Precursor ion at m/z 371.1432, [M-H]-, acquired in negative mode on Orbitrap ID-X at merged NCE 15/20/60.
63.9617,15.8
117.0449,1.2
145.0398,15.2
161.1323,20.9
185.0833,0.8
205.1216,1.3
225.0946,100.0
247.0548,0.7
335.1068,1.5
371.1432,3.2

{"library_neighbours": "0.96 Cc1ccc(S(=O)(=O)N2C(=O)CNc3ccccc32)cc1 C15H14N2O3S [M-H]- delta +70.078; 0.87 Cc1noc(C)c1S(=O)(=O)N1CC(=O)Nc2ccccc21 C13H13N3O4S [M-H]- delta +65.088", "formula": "C20H24N2O3S", "precursor_ion": "C20H23N2O3S-", "fragments": "225.0946 C12H17O2S-; 161.1323 C12H17-; 63.9617 O2S-", "rdbe": "10", "smiles": "O=S(=O)(c1c(C)cc(C(C)(C)C)cc1C)N1CC(=O)Nc2ccccc21"}
